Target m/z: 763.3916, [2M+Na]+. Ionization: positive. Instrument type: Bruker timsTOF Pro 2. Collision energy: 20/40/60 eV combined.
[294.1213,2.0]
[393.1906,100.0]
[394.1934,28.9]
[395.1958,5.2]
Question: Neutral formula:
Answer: C20H26N4O3
Question: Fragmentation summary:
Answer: 393.1906 C20H26N4NaO3+
Question: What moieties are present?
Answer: amide; lactam; benzene ring
Question: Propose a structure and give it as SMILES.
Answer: CC(=O)NC(C)(C)c1noc(C2CC(=O)N(c3cccc(C(C)C)c3)C2)n1
